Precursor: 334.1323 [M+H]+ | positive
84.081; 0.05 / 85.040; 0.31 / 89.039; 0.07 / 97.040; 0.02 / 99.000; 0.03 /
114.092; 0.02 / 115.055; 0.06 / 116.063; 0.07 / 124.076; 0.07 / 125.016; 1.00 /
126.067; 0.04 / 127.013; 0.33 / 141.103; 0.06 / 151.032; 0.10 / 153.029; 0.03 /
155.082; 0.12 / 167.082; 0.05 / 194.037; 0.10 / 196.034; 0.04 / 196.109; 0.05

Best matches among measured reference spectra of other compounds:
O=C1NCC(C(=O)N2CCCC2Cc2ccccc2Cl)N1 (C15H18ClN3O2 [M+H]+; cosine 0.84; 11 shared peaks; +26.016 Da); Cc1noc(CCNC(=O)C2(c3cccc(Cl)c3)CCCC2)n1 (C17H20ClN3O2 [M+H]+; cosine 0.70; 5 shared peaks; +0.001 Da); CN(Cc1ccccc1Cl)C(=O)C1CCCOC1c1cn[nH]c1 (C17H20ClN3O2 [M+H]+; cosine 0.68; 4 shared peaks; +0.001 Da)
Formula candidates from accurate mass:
C17H20ClN3O2 (+1.9 ppm), C12H21Cl2N7 (+4.4 ppm), C20H16FN3O (-8.2 ppm); 59 CHNOPSFCl formulas within 10 ppm
Give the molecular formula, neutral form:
C17H20ClN3O2
Which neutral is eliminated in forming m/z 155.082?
C10H10ClN
Deduced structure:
Cc1noc(C(C)C)c1NC(=O)N1CCC1c1ccc(Cl)cc1
Instrument:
Bruker timsTOF Pro 2
Energy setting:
stepped 20/40/60 eV
Collision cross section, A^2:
176.3
